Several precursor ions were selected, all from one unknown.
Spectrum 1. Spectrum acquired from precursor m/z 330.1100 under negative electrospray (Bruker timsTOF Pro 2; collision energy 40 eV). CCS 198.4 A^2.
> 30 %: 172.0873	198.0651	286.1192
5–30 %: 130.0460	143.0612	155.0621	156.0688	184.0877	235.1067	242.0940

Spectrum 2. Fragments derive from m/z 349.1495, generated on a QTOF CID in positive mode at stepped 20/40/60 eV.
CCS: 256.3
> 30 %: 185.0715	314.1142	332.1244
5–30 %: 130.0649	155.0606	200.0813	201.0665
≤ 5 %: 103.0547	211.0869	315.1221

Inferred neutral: 331.1173 from 330.1100 as [M-H]-; 331.1157 from 349.1495 as [M+NH4]+
- State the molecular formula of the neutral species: C16H17N3O5
- Product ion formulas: from the [M-H]- precursor, 286.1192 C15H16N3O3-; 242.0940 C13H12N3O2-; 198.0651 C11H8N3O-; 172.0873 C10H10N3-; 143.0612 C9H7N2-
- Proposed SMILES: O=C(O)c1ccn(-c2cccc(CNC(=O)C3COCCO3)c2)n1
